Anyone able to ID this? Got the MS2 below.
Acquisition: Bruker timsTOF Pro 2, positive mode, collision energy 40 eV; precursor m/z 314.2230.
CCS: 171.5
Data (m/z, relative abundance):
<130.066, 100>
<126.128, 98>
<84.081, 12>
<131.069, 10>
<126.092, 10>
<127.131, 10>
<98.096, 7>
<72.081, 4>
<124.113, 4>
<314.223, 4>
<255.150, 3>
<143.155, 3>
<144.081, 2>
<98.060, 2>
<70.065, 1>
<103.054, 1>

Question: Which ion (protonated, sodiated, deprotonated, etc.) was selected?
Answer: [M+H]+
Question: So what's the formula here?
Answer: C19H27N3O
Question: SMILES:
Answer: CCCN1CCC(NC(=O)CCc2c[nH]c3ccccc23)CC1
